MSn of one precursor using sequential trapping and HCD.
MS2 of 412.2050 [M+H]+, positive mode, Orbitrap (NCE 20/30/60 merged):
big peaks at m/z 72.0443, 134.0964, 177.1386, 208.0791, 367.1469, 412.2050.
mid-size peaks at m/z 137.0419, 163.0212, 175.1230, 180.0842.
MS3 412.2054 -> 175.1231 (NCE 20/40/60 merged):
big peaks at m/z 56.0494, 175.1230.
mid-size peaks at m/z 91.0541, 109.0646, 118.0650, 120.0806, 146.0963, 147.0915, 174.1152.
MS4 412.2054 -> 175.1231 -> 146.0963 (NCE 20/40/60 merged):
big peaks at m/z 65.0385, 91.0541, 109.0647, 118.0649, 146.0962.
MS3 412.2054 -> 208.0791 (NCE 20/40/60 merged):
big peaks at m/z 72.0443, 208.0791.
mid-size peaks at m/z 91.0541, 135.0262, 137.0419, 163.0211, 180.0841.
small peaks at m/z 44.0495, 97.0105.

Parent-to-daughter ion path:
C23H30N3O2S+ -(C12H15NO2S)-> C11H15N2+ -(CH3N)-> C10H12N+
C23H30N3O2S+ -(C12H16N2O)-> C11H14NOS+
formula: C23H29N3O2S
name: N,N-DIMETHYL-5-[4-(3-METHYLPHENYL)PIPERAZINE-1-CARBONYL]-4,5,6,7-TETRAHYDRO-1-BENZOTHIOPHENE-2-CARBOXAMIDE
smiles: Cc1cccc(N2CCN(C(=O)C3CCc4sc(C(=O)N(C)C)cc4C3)CC2)c1
